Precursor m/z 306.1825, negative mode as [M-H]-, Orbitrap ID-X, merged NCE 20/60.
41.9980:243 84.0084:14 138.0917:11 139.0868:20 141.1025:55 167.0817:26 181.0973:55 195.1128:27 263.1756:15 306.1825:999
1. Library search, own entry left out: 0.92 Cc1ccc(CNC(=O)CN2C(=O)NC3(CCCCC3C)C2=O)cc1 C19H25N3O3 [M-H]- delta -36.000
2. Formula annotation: C16H25N3O3
3. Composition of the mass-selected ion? C16H24N3O3-
4. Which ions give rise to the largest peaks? 181.0973 C9H13N2O2-, 141.1025 C7H13N2O-, 41.9980 CNO-
5. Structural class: Amino acids, peptides, and analogues
6. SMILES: CC1CCCCC12NC(=O)N(CC(=O)NC1CCCC1)C2=O
